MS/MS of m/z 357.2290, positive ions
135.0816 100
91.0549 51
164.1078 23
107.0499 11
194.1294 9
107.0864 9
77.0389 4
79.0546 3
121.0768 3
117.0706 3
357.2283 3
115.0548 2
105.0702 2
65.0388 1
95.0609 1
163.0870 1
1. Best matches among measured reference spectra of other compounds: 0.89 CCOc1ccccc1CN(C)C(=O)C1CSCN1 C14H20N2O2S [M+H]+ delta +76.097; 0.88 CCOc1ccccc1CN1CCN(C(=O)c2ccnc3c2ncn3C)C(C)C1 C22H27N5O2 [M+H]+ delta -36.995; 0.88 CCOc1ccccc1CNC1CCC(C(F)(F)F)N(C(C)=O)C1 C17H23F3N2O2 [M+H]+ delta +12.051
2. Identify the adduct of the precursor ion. [M+H]+
3. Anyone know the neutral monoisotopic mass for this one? 356.2212
4. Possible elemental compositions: C20H28N4O2 (+1.4 ppm), C12H33ClN8S (-5.7 ppm), C15H26F2N8 (-8.8 ppm); 36 CHNOPSFCl formulas within 10 ppm
5. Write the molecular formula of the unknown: C20H28N4O2
6. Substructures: lactam, secondary amine, benzene ring, pyrazole
7. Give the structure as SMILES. CCOc1ccccc1CNCC1CCC(=O)N(C)C1c1cnn(C)c1
8. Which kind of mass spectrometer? Bruker timsTOF Pro 2
9. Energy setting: 20/40/60 eV combined
10. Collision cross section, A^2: 186.7
